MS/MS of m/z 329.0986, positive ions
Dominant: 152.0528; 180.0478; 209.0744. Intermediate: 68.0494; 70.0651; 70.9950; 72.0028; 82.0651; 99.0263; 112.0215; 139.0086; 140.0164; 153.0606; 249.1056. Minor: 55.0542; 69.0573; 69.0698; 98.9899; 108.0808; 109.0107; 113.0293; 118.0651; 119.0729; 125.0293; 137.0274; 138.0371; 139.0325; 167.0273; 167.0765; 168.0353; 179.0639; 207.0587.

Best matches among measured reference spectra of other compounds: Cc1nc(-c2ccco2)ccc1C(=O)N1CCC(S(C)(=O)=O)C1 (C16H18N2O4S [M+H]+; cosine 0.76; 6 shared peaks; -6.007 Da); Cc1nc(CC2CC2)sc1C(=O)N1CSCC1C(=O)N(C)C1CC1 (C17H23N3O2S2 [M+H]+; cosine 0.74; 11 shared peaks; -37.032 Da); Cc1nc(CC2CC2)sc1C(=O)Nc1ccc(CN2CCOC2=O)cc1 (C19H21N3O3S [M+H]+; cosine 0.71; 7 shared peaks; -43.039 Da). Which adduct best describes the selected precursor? [M+H]+. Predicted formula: C14H20N2O3S2. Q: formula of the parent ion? C14H21N2O3S2+. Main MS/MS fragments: 209.0744 C10H13N2OS+, 180.0478 C9H10NOS+, 153.0606 C8H11NS+, 152.0528 C8H10NS+, 112.0215 C5H6NS+. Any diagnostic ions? 70.0651 = pyrrolinium (proline/pyrrolidine immonium). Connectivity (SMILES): O=S(C)(=O)C1CCN(C(=O)c2sc(CC3CC3)nc2C)C1. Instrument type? Orbitrap ID-X. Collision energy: 60% (normalized).
